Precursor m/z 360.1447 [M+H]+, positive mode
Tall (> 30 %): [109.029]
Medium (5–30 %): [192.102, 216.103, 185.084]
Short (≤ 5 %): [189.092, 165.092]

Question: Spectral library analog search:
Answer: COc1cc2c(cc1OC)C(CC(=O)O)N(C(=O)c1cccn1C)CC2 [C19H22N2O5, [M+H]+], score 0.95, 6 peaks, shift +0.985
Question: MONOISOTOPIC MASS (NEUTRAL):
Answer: 359.1369
Question: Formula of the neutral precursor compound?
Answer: C19H21NO6
Question: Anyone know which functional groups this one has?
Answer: carboxylic acid, amide, methoxy, benzene ring, furan
Question: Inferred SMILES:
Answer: COc1cc2c(cc1OC)C(CC(=O)O)N(C(=O)c1ccoc1C)CC2
Question: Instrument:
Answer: Bruker timsTOF Pro 2
Question: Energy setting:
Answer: 40 eV
Question: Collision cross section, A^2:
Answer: 185.7
